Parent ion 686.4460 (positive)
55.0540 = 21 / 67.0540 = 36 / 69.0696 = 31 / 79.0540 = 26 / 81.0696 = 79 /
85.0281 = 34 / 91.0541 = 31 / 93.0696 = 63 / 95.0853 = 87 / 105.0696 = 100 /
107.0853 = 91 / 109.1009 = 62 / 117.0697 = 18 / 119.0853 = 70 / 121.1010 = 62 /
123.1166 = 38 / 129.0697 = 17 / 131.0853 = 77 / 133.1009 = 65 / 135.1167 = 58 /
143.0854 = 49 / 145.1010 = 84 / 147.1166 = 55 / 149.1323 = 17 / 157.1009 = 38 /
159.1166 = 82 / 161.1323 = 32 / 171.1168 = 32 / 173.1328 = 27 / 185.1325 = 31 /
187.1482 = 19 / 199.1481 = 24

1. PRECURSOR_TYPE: [M+NH4]+
2. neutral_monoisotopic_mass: 668.4136
3. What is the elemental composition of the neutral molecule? C36H60O11
4. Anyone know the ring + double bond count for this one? 7
5. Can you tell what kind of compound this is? Terpene glycosides
6. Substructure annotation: ester, alcohol, glycoside, steroid-type tetracycle
7. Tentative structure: C1CC2C(C)(C(=O)OC3OC(CO)C(O)C(O)C3O)C(O)CC(O)C23CC32CCC3(C)C(C(C)CCC(O)C(C)(C)O)CCC3(C)C12
8. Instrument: Orbitrap ID-X
9. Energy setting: NCE 60
